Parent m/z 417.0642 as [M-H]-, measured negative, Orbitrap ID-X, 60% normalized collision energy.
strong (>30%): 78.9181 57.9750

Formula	C20H23BrN2OS
Precursor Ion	C20H22BrN2OS-
Smiles	CN(Cc1ccccc1)C(=S)NC(=O)c1ccc(C(C)(C)C)c(Br)c1
Name	N-[benzyl(methyl)carbamothioyl]-3-bromo-4-tert-butylbenzamide
